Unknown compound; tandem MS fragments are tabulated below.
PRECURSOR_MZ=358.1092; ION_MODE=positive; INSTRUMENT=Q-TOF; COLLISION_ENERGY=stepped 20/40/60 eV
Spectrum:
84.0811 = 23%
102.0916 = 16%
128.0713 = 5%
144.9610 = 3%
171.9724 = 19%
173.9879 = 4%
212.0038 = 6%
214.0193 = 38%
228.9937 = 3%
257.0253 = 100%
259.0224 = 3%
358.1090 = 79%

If [M+H]+ is correct, the neutral compound is 358.1092 - 1.0073 = 357.1019 Da.
Of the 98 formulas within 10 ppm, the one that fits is C16H21Cl2N3O2 (+2.4 ppm, RDBE 7).
Here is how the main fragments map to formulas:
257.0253 C11H11Cl2N2O+, loss of C5H11NO
228.9937 C9H7Cl2N2O+, loss of C7H15NO
214.0193 C10H10Cl2N+, loss of C6H12N2O2
212.0038 C10H8Cl2N+, loss of C6H14N2O2
173.9879 C7H6Cl2N+, loss of C9H16N2O2
171.9724 C7H4Cl2N+, loss of C9H18N2O2
128.0713 C6H10NO2+, loss of C10H12Cl2N2
102.0916 C5H12NO+, loss of C11H10Cl2N2O
84.0811 C5H10N+, loss of C11H12Cl2N2O2
Q: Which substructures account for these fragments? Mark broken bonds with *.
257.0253 *C(=O)NC1CCN(c2ccc(Cl)cc2Cl)C1
214.0193 *C1CCN(c2ccc(Cl)cc2Cl)C1
212.0038 *C1CCN(c2ccc(Cl)cc2Cl)C1
128.0713 *C(=O)N1CCC(C)(O)C1
The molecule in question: N-[1-(2,4-dichlorophenyl)pyrrolidin-3-yl]-3-hydroxy-3-methylpyrrolidine-1-carboxamide (C16H21Cl2N3O2), SMILES CC1(O)CCN(C(=O)NC2CCN(c3ccc(Cl)cc3Cl)C2)C1.
